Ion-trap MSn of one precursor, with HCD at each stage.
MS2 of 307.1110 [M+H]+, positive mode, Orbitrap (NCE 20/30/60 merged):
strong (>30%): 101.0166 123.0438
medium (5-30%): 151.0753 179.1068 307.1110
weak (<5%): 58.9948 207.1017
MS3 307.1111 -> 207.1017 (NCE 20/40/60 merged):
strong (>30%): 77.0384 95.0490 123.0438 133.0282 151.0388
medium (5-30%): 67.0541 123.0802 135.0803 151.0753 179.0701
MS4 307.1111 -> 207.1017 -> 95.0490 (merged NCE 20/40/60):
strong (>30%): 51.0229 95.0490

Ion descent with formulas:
C15H19N2O3S+ -(C3H4N2S)-> C12H15O3+
formula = C15H18N2O3S
name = 2-(3,4-diethoxyphenyl)-N-(1,3-thiazol-2-yl)acetamide
smiles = CCOc1ccc(CC(=O)Nc2nccs2)cc1OCC
